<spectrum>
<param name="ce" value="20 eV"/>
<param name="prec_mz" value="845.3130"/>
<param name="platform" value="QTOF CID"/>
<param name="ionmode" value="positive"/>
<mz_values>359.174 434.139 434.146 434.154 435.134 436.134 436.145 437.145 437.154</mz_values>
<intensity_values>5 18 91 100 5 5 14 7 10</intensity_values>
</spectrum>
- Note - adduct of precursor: [2M+Na]+
- Enter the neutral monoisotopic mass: 411.1617
- What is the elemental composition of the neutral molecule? C22H25N3O3S
